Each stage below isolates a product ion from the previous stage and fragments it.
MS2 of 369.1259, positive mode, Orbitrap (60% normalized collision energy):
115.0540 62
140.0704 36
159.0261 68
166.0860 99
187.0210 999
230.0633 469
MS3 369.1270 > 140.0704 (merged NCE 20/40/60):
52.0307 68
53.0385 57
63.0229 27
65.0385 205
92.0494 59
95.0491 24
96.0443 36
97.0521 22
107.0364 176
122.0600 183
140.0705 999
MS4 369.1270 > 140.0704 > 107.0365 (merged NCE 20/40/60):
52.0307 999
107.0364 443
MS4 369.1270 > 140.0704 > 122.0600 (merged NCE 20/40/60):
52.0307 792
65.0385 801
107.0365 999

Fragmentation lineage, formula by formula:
C20H21N2O3S+ -(C13H11NOS)-> C7H10NO2+ -(CH5O)-> C6H5NO+
C20H21N2O3S+ -(C13H11NOS)-> C7H10NO2+ -(H2O)-> C7H8NO+
Question: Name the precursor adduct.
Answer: [M+H]+
Question: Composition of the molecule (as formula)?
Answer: C20H20N2O3S
Question: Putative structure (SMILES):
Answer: c1c(OC)cc(C)n(CCNC(=O)c2ccc(-c3ccsc3)cc2)c1=O
